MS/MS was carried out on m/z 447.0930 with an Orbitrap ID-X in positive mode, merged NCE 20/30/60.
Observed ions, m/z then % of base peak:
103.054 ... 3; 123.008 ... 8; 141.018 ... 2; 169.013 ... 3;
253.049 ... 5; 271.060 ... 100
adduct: [M+H]+
formula: C21H18O11
fragments: 271.060 C15H11O5+; 253.049 C15H9O4+; 123.008 C6H3O3+
class: Phenylpropanoids and polyketides > Flavonoids > Flavonoid glycosides
np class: Shikimates and Phenylpropanoids / Flavonoids
groups: carboxylic acid, phenol, alcohol, glycoside, benzene ring
smiles: O=C(O)C1OC(Oc2cc3oc(-c4ccccc4)cc(=O)c3c(O)c2O)C(O)C(O)C1O
name: Baicalin
